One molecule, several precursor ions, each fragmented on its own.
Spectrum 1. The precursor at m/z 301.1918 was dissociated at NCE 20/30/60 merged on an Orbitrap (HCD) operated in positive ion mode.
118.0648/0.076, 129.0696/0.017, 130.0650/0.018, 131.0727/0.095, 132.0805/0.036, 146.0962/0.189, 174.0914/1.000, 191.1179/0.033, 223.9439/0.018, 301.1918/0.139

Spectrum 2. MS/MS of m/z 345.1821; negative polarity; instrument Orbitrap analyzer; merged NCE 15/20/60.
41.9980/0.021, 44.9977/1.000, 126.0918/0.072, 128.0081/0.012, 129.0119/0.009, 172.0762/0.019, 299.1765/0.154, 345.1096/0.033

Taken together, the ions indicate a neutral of 300.1845 from 301.1918 as [M+H]+; 300.1839 from 345.1821 as [M+HCOO]-.
So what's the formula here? C18H24N2O2
Identify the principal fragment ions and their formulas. from the [M+H]+ precursor, 174.0914 C11H12NO+; 146.0962 C10H12N+; 132.0805 C9H10N+; 131.0727 C9H9N+; 118.0648 C8H8N+
Canonical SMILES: Cc1ccc(N2CC(NC(=O)C3CCCCC3)CC2=O)cc1
